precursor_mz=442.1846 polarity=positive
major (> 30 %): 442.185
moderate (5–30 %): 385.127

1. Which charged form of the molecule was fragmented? [M+H]+
2. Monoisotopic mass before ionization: 441.1776
3. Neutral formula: C23H22F3N5O
4. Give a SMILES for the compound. CN1CCN(c2ccc(-c3cccc(NC(=O)c4ccc(C(F)(F)F)cc4)c3)nn2)CC1
5. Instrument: Orbitrap ID-X
6. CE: NCE 20
